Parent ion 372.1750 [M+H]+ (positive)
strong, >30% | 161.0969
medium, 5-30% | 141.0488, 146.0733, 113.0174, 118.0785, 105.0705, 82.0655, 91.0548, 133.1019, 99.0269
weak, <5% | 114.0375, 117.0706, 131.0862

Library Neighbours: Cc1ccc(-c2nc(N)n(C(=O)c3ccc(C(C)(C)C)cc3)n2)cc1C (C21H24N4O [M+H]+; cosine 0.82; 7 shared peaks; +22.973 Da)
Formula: C20H25N3O2S
Fragments: 161.0969 C11H13O+; 141.0488 C6H9N2S+; 113.0174 C4H5N2S+
Smiles: CC(NC(=O)c1ccc(C(C)(C)C)cc1)C(=O)Nc1nc(C2CC2)cs1
Instrument: Bruker timsTOF Pro 2
Collision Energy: 60 eV
Ccs: 203.0
